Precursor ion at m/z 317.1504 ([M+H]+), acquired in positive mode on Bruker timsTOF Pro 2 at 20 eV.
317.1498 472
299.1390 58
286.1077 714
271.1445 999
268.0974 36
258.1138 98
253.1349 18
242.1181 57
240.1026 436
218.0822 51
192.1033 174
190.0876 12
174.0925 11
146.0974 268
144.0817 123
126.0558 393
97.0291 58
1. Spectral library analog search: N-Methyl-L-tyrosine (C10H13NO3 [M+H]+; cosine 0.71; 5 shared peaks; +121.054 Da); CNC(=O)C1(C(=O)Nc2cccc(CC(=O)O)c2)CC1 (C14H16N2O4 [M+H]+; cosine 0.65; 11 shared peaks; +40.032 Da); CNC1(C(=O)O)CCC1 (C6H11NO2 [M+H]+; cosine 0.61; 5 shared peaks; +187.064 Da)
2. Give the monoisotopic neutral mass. 316.1423
3. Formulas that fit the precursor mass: C10H20N8O2S (+0.4 ppm), C8H22FN6O4P (+2.2 ppm), C17H20N2O4 (+2.6 ppm), C15H17FN6O (-5.3 ppm), C17H23ClF2O (+8.1 ppm); 45 CHNOPSFCl formulas within 10 ppm
4. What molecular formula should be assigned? C17H20N2O4
5. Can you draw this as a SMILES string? CNC(=O)C1(C(=O)N2CCC(C(=O)O)(c3ccccc3)C2)CC1
6. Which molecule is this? 1-[1-(methylcarbamoyl)cyclopropanecarbonyl]-3-phenylpyrrolidine-3-carboxylic acid
